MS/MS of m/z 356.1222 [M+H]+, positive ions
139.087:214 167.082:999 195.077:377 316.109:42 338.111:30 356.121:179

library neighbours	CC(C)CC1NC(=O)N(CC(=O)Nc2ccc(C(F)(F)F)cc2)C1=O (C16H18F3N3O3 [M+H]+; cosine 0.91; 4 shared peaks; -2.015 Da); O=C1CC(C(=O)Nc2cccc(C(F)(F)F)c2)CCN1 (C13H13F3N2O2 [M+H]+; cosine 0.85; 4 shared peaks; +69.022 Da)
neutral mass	355.1144
formula	C16H16F3N3O3
fragments	316.109 C16H15FN3O3+, 195.077 C9H11N2O3+, 139.087 C7H11N2O+
smiles	O=C(CN1C(=O)NC2(CCCC2)C1=O)Nc1ccccc1C(F)(F)F
instrument	Bruker timsTOF Pro 2
collision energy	20 eV
ccs	176.7
